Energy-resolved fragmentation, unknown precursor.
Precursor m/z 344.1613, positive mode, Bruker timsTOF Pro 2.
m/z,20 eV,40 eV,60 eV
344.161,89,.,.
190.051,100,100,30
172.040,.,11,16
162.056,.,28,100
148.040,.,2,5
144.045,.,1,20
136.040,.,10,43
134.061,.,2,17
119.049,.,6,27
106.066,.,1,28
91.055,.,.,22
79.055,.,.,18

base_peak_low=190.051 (C10H8NO3+); base_peak_high=162.056 (C9H8NO2+)
Q: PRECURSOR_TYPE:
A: [M+H]+
Q: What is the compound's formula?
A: C18H21N3O4
Q: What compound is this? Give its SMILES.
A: CC1Oc2c(cccc2C(=O)N2CCC(N3CCCC3=O)C2)NC1=O
